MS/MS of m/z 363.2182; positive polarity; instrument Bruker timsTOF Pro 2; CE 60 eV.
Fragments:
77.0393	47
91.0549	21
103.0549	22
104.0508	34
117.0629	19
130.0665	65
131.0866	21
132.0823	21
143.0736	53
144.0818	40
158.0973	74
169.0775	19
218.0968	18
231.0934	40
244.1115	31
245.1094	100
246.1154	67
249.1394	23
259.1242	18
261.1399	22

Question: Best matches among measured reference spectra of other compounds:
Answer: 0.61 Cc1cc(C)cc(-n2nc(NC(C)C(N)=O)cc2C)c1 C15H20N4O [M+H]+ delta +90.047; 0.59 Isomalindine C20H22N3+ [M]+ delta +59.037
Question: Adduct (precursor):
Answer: [M+H]+
Question: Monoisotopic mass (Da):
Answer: 362.2107
Question: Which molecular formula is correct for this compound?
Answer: C22H26N4O
Question: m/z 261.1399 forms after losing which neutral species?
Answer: C4H10N2O
Question: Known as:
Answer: 1-{[3-(3,4-dimethylphenyl)-1-phenyl-1H-pyrazol-4-yl]methyl}-3-ethyl-1-methylurea
Question: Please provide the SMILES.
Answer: CCNC(=O)N(C)Cc1cn(-c2ccccc2)nc1-c1ccc(C)c(C)c1
